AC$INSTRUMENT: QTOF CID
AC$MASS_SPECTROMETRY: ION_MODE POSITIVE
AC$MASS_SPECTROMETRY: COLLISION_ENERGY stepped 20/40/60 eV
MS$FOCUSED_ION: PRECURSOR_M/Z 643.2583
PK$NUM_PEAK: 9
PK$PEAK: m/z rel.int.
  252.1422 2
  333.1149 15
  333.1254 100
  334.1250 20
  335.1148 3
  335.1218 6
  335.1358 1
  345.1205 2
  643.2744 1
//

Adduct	[2M+Na]+
Formula	C15H22N2O3S
Groups	amide; sulfonamide; benzene ring; pyrrolidine
Smiles	CC(C)CC(=O)Nc1ccc(S(=O)(=O)N2CCCC2)cc1
